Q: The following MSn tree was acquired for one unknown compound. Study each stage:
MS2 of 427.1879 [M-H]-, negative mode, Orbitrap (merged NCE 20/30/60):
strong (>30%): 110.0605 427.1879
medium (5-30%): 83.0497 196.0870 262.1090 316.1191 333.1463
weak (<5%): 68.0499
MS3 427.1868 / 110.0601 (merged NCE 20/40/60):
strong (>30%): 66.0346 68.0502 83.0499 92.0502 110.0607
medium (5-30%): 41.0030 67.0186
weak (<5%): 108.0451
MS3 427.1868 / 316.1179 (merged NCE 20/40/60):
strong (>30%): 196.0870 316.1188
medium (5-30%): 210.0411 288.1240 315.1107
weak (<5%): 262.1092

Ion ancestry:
C24H23N6O2-, minus C6H9NO gives C18H14N5O-
Q: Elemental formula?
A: C24H24N6O2
Q: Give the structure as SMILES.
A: Cc1ccc(CNC(=O)CCc2nnc3c4cc(-c5ccc(C)c(C)c5)nn4ccn23)o1
